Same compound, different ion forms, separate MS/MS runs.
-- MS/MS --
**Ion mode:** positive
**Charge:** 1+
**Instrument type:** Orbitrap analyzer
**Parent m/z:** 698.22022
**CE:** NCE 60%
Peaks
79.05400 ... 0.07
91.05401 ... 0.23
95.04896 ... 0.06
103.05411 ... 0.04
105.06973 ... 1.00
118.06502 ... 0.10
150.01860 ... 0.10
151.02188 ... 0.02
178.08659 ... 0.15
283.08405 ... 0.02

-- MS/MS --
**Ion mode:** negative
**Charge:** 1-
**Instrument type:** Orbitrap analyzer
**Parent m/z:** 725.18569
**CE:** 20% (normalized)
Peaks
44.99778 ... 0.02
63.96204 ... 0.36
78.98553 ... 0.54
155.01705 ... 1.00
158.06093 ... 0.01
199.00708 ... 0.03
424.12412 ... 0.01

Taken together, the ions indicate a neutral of 680.1864 from 698.22022 as [M+NH4]+, 680.1875 from 725.18569 as [M+HCOO]-.
1. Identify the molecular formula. C34H36N2O9S2
2. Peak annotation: from the [M+NH4]+ precursor, 178.08659 C10H12NO2+; 118.06502 C8H8N+; 105.06973 C8H9+; 91.05401 C7H7+; 79.05400 C6H7+
3. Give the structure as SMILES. COC(=O)CN(c1ccc(CN(c2ccc(OCc3ccc(C)cc3)c(C(=O)OC)c2)S(=O)(=O)Cc2ccccc2)cc1)S(C)(=O)=O
4. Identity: PTP1B-IN-2
